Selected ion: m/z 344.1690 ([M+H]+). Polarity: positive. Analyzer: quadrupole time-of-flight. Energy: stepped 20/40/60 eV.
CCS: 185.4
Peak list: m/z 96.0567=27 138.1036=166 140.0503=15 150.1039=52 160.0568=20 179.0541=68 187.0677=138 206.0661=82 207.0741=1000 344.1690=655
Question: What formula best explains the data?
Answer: C18H19F2N5
Question: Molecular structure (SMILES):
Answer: Cc1cc(NCc2nnc3n2CCCCC3)c2ccc(F)c(F)c2n1
